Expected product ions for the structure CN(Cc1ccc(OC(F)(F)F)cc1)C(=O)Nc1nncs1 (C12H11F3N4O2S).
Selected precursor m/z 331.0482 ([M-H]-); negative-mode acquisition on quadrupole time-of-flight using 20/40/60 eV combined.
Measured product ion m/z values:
84.991 = 9 "CF3O-"
227.044 = 3 "C10H6F3N2O-"
271.058 = 5
272.066 = 100
331.049 = 84 "C12H10F3N4O2S-"
Ion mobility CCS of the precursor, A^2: 173.7
